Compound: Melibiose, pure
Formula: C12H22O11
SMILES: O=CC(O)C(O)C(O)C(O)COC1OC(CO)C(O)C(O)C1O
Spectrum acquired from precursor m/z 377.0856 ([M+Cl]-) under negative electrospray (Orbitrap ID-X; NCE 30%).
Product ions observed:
strong (>30%): 221.0661 [C8H13O7-] 179.0555 [C6H11O6-] 101.0240 [C4H5O3-] 89.0240 [C3H5O3-]
medium (5-30%): 377.0832 161.0452 [C6H9O5-] 155.0347 [C7H7O4-] 143.0342 [C6H7O4-] 119.0346 [C4H7O4-] 113.0239 [C5H5O3-] 71.0134 [C3H3O2-] 59.0135 [C2H3O2-]
